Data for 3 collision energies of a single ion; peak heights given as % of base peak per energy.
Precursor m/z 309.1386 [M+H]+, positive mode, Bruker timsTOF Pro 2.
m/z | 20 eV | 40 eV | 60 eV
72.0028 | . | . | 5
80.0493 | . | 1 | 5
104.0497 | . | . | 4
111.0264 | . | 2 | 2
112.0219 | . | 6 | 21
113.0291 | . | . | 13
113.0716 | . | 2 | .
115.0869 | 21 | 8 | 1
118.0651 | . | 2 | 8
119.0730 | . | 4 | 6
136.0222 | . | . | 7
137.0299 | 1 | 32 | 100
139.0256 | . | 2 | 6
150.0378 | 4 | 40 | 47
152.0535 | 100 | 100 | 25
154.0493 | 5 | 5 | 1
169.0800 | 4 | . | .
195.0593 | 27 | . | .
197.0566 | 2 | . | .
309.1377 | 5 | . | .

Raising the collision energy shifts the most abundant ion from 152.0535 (C8H10NS+) to 137.0299 (C7H7NS+).
Question: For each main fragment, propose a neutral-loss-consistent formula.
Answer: 195.0593 C9H11N2OS+; 152.0535 C8H10NS+; 150.0378 C8H8NS+; 137.0299 C7H7NS+; 115.0869 C5H11N2O+; 113.0291 C5H7NS+; 112.0219 C5H6NS+
Question: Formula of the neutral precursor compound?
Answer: C14H20N4O2S
Question: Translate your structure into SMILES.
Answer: Cc1csc(C(NC(=O)NC2CCN(C)C2=O)C2CC2)n1
Question: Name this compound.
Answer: 1-[cyclopropyl(4-methyl-1,3-thiazol-2-yl)methyl]-3-(1-methyl-2-oxopyrrolidin-3-yl)urea
